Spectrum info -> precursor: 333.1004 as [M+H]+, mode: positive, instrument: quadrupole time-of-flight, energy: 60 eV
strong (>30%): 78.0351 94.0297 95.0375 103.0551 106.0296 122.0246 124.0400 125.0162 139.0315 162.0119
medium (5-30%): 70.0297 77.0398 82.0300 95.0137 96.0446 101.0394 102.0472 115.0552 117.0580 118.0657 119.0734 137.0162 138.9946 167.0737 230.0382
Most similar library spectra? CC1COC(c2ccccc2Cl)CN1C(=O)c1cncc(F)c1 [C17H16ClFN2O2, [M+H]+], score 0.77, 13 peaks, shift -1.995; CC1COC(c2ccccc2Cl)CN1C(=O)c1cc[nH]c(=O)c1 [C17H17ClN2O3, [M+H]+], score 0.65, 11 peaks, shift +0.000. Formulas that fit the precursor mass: C17H17ClN2O3 (+1.1 ppm), C17H20Cl2F2 (+6.4 ppm), C9H22FN4O2PS2 (+7.7 ppm), C11H15F2N6O2P (-9.3 ppm); 81 CHNOPSFCl formulas within 10 ppm. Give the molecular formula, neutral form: C17H17ClN2O3. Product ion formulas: 162.0119 C9H5ClN+; 139.0315 C8H8Cl+; 125.0162 C7H6Cl+; 124.0400 C6H6NO2+; 122.0246 C6H4NO2+; 103.0551 C8H7+; 94.0297 C5H4NO+; 78.0351 C5H4N+. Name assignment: 5-[2-(2-chlorophenyl)-5-methylmorpholine-4-carbonyl]pyridin-2-ol. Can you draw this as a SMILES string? CC1COC(c2ccccc2Cl)CN1C(=O)c1ccc(O)nc1.
